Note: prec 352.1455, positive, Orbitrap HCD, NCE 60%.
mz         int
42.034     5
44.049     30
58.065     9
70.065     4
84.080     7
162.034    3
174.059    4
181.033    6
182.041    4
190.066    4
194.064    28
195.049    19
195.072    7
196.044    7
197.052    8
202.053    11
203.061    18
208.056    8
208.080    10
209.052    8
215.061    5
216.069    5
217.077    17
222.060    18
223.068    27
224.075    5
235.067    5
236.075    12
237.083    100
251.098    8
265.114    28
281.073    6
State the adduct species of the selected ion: [M+H]+
What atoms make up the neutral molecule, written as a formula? C17H19F2N3O3
What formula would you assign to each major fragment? 237.083 C12H11F2N2O+; 223.068 C11H9F2N2O+; 195.049 C10H7F2NO+; 194.064 C10H8F2N2+; 44.049 C2H6N+
Index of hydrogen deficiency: 9
Class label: Quinoline carboxylic acids
2D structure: CCn1cc(C(=O)O)c(=O)c2cc(F)c(N3CCNC(C)C3)c(F)c21
Any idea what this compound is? lomefloxacin
